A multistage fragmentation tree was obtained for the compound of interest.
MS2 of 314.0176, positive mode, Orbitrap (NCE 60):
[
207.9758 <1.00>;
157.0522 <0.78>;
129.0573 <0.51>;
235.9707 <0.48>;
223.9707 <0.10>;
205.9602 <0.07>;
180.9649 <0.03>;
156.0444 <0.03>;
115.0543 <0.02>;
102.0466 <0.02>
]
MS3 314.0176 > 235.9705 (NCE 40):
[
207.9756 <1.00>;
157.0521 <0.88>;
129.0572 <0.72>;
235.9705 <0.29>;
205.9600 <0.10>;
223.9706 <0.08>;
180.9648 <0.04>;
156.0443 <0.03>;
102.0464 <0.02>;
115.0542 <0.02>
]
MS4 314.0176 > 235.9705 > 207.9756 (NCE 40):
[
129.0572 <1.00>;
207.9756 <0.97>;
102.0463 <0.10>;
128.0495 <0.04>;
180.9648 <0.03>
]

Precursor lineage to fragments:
C16H13BrNO+ -(C6H6)-> C10H7BrNO+ -(CO)-> C9H7BrN+
{"adduct": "[M+H]+", "formula": "C16H12BrNO", "smiles": "O=c1[nH]c2ccc(Br)cc2cc1Cc1ccccc1"}
